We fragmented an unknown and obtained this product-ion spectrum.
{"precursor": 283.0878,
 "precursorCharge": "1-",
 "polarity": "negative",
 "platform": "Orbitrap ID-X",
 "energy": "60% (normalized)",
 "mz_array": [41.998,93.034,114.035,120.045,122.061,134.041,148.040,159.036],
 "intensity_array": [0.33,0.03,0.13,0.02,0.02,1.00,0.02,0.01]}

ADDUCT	[M-H]-
FORMULA	C16H13FN2O2
SMILES	O=C(NCc1cccc(O)c1)c1cc2cc(F)ccc2[nH]1
